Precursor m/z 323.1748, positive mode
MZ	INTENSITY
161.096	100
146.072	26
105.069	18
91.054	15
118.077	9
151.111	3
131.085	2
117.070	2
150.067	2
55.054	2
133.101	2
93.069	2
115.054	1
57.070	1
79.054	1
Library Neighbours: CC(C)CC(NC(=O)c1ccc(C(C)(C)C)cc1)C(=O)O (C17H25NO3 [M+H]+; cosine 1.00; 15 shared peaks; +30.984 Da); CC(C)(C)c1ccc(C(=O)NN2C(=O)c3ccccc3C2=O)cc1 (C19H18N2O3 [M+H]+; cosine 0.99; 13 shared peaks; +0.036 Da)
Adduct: [M+H]+
Neutral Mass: 322.1681
Formula: C20H22N2O2
Fragments: 161.096 C11H13O+; 146.072 C10H10O+; 118.077 C9H10+
Smiles: Cc1c(C)c(C)n(C(=O)c2ccc(C(C)(C)C)cc2)c(=O)c1C#N
Instrument: Orbitrap ID-X
Collision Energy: NCE 60%
